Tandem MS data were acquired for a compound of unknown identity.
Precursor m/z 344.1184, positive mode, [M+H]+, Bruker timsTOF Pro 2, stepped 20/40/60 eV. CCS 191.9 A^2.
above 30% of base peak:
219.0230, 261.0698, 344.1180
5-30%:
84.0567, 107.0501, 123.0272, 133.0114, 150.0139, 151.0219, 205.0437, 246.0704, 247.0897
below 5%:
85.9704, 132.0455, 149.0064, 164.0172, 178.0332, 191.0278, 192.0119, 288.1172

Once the [M+H]+ adduct is accounted for, M = 344.1184 - 1.0073 = 343.1111 Da.
10 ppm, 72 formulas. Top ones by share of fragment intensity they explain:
C13H18FN5O3S -0.9 ppm, 100%
C14H22N3O3PS -2.4 ppm, 100%
C16H17N5O2S +2.4 ppm, 100%
Tie-break: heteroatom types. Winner C16H17N5O2S (+2.4 ppm, RDBE 11); runner-up C13H18FN5O3S needs more element kinds.
The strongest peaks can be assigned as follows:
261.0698 C13H13N2O2S+, loss of C3H5N3
219.0230 C10H7N2O2S+, loss of C6H11N3
205.0437 C10H9N2OS+, loss of C6H9N3O
84.0567 C3H6N3+, loss of C13H12N2O2S
Correct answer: CC(C)Oc1ccc(-c2csc(NC(=O)c3cnnn3C)n2)cc1 with formula C16H17N5O2S
